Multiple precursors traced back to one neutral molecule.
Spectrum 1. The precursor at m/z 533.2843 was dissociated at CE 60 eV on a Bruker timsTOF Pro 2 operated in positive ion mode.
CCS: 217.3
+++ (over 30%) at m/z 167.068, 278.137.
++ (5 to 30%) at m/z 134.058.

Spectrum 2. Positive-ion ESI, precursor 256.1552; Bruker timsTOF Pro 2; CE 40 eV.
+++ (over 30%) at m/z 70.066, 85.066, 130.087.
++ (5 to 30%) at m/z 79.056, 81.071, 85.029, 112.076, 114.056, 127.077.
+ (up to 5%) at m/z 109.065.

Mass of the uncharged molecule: 255.1475 from 533.2843 as [2M+Na]+; 255.1479 from 256.1552 as [M+H]+.
Neutral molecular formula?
C13H21NO4
Determine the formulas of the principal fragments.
from the [M+H]+ precursor, 130.087 C6H12NO2+, 114.056 C5H8NO2+, 85.066 C5H9O+, 81.071 C6H9+, 70.066 C4H8N+
Give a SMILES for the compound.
O=C(O)CC1CCCN1C(=O)CC1CCCCO1
